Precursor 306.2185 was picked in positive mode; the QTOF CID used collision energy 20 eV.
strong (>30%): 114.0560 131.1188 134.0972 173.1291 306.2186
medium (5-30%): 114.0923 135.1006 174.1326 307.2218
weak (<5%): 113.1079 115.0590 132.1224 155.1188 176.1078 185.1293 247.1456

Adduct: [M+H]+
Formula: C17H27N3O2
Smiles: Cc1cc(C)cc(NCCC(=O)NCCC(=O)NC(C)C)c1
Name: 3-[(3,5-dimethylphenyl)amino]-N-{2-[(propan-2-yl)carbamoyl]ethyl}propanamide
